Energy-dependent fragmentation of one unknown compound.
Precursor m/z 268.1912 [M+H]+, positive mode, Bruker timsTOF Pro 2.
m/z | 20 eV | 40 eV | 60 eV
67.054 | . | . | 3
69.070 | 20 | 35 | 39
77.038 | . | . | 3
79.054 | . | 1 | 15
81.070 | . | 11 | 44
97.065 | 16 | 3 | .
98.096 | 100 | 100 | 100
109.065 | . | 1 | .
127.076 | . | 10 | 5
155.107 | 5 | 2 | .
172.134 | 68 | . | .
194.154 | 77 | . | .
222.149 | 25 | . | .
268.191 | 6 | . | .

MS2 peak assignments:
222.149 C13H20NO2+, 194.154 C12H20NO+, 172.134 C9H18NO2+, 98.096 C6H12N+, 97.065 C6H9O+, 81.070 C6H9+, 79.054 C6H7+, 69.070 C5H9+
Which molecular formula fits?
C15H25NO3
Please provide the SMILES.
CCOC(=O)C1(NC(=O)C2CCCC2)CCCCC1
